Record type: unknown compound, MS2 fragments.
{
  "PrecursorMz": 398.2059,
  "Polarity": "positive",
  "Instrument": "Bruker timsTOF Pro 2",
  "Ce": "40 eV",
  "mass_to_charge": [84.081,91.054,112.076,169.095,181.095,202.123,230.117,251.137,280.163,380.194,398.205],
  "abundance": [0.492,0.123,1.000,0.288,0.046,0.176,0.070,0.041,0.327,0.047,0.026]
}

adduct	[M+H]+
formula	C20H26F3N3O2
smiles	O=C(Cc1ccccc1)N1CCCC(C(=O)N2CCN(CC(F)(F)F)CC2)C1
